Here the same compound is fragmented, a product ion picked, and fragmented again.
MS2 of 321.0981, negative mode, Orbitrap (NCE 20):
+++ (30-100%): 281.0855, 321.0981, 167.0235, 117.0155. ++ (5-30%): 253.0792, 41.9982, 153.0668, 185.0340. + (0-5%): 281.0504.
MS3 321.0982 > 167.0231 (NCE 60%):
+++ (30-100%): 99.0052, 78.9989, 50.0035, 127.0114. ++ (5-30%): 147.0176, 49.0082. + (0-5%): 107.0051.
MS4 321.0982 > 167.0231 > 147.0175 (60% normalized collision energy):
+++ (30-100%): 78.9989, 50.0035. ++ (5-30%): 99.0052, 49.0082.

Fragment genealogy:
C12H13F4N4O2- -(C7H10N2O2)-> C5H3F4N2- -(FH)-> C5H2F3N2-
Adduct	[M-H]-
Formula	C12H14F4N4O2
Smiles	Cc1cc(C)n(CC(=O)N2N=C(C(F)F)CC2(O)C(F)F)n1
